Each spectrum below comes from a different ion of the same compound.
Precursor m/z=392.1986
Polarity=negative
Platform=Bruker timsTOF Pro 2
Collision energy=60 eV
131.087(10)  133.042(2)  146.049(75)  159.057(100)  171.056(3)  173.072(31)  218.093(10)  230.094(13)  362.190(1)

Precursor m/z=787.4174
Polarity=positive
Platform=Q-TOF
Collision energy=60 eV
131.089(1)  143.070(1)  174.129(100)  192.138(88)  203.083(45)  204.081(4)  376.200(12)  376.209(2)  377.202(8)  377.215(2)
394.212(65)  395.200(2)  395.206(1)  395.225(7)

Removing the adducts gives 393.2059 from 392.1986 as [M-H]-, 393.2051 from 787.4174 as [2M+H]+.
formula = C23H27N3O3
fragments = from the [M-H]- precursor, 230.094 C12H12N3O2-, 173.072 C10H9N2O-, 159.057 C9H7N2O-, 146.049 C8H6N2O-, 131.087 C10H11-
smiles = O=C(CCCc1ccc2[nH]c(=O)[nH]c2c1)N1CCCC(CO)(c2ccccc2)C1
